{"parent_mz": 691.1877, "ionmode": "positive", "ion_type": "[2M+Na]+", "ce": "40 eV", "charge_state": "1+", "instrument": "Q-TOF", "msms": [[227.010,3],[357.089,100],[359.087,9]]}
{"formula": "C16H18N2O4S", "rdbe": "9", "groups": "amide, sulfonamide, benzene ring, furan", "smiles": "CNS(=O)(=O)c1ccc(C(=O)NC2(c3ccccc3)CCC2)o1", "name": "5-(methylsulfamoyl)-N-(1-phenylcyclobutyl)furan-2-carboxamide"}
